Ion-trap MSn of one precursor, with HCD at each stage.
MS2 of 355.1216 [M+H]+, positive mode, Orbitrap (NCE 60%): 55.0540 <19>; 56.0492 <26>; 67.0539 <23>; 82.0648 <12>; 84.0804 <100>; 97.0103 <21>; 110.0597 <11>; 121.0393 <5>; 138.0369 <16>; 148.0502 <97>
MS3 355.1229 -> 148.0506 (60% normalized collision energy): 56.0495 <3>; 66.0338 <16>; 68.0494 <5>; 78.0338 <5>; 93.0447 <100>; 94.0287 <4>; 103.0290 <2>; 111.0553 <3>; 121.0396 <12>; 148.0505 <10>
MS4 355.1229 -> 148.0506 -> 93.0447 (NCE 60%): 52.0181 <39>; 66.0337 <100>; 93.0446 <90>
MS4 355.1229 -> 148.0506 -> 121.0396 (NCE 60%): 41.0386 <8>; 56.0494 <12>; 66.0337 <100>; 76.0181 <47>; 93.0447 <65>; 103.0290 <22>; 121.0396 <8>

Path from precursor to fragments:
C18H19N4O2S+ -(C11H13NOS)-> C7H6N3O+ -(C2HNO)-> C5H5N2+
C18H19N4O2S+ -(C11H13NOS)-> C7H6N3O+ -(CHN)-> C6H5N2O+
Q: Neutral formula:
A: C18H18N4O2S
Q: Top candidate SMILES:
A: O=C(Cc1cccs1)N1CCC(n2cnc3ncccc3c2=O)CC1
